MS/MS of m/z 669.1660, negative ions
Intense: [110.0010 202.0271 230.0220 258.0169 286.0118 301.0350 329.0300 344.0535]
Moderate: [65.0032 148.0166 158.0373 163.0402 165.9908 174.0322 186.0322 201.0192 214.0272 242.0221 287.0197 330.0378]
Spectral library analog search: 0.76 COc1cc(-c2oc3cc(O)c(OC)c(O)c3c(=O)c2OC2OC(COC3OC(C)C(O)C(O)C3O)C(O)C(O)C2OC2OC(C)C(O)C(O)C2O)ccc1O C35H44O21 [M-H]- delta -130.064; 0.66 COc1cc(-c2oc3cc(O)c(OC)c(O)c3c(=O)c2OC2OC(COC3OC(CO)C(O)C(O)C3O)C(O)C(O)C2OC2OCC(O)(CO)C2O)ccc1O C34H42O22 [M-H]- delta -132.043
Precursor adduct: [M-H]-
What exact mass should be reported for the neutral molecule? 670.1745
Molecular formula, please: C29H34O18
Formula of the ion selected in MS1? C29H33O18-
Rings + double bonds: 13
Predicted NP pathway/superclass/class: Shikimates and Phenylpropanoids > Flavonoids
Annotated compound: Limocitrin 3-O-sophoroside
In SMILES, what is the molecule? COc1cc(-c2oc3c(OC)c(O)cc(O)c3c(=O)c2OC2OC(CO)C(O)C(O)C2OC2OC(CO)C(O)C(O)C2O)ccc1O
What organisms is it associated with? Paeonia tenuifolia
Instrument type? Orbitrap ID-X, MSn scans merged into one pseudo-MS2
Energy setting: NCE 20/40/45/60 merged
